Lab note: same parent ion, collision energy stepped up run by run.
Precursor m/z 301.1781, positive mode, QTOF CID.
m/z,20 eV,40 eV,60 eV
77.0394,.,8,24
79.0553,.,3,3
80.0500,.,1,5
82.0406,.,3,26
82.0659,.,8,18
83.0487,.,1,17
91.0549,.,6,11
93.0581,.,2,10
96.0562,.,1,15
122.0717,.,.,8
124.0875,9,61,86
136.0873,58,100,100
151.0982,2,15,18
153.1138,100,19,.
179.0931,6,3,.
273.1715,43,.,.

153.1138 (C7H13N4+) dominates at low energy and 136.0873 (C7H10N3+) at high energy.
Adduct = [M+H]+
Formula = C15H20N6O
Smiles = C#CCCC1(CCC(=O)NCc2nnc3n2CCCC3)N=N1
